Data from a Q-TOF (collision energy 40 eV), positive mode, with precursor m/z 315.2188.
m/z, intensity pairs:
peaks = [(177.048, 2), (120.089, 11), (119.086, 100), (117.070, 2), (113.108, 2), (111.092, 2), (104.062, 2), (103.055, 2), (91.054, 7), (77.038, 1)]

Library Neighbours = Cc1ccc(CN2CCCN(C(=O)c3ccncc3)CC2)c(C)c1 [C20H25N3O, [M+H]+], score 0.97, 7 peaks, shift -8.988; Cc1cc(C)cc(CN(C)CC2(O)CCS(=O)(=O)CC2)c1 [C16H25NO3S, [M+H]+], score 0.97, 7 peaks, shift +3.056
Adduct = [M+H]+
Formula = C18H26N4O
Fragments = 119.086 C9H11+; 91.054 C7H7+
Smiles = Cc1ccc(CN2CCCN(Cc3noc(C)n3)CC2)c(C)c1
